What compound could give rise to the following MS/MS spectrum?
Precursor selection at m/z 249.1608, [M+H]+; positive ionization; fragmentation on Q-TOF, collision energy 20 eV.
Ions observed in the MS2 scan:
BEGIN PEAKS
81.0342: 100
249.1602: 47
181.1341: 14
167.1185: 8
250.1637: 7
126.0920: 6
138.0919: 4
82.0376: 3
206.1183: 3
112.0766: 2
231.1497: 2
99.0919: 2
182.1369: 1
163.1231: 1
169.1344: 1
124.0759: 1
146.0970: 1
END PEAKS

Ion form [M+H]+; neutral M computed as 249.1608 - 1.0073 = 248.1535.
My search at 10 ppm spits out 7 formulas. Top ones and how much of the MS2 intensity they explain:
C11H21FN2O3 -0.4 ppm, 5%
C7H20N8S +1.5 ppm, 1%
C14H20N2O2 +4.2 ppm, 90%
C9H21ClN6 +7.7 ppm, 1%
C11H24N2O2S -9.4 ppm, 5%
Chosen: C14H20N2O2. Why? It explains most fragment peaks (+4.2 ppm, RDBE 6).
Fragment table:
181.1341 C10H17N2O+, loss of C4H4O
167.1185 C9H15N2O+, loss of C5H6O
138.0919 C8H12NO+, loss of C6H9NO
126.0920 C7H12NO+, loss of C7H9NO
81.0342 C5H5O+, loss of C9H16N2O
Pretty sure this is 1-cyclopropanecarbonyl-4-[(furan-2-yl)methyl]-1,4-diazepane, C14H20N2O2, SMILES O=C(C1CC1)N1CCCN(Cc2ccco2)CC1.
